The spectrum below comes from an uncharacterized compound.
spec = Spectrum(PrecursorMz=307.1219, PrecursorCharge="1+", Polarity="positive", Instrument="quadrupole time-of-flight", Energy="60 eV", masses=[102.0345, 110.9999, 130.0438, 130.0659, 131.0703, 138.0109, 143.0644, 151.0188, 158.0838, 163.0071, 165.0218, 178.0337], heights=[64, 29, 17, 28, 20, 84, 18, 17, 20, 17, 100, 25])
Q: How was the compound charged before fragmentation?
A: [M+H]+
Q: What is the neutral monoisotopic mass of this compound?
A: 306.1135
Q: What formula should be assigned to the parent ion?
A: C16H20ClN2O2+
Q: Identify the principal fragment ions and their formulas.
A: 165.0218 C8H6ClN2+, 138.0109 C7H5ClN+, 102.0345 C7H4N+
Q: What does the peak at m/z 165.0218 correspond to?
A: C8H6ClN2+
Q: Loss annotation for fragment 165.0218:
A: C8H14O2
Q: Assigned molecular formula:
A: C16H19ClN2O2
Q: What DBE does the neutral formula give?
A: 8
Q: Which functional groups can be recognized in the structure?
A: aniline nitrogen, nitrile, benzene ring, morpholine, aryl chloride
Q: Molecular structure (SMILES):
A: CC1CN(c2c(Cl)cccc2C#N)CC2(CCCOC2)O1
